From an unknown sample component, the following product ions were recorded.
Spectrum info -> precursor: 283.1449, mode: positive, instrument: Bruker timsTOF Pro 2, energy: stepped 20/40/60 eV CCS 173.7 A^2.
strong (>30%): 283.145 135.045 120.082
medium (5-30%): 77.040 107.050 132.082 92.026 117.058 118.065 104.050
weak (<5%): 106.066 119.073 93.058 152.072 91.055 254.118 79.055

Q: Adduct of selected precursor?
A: [M+H]+
Q: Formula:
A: C17H18N2O2
Q: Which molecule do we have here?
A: 4-[1-(3-methoxybenzoyl)pyrrolidin-3-yl]pyridine
Q: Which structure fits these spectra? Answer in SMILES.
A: N1(C(=O)c2cccc(OC)c2)CCC(c2ccncc2)C1
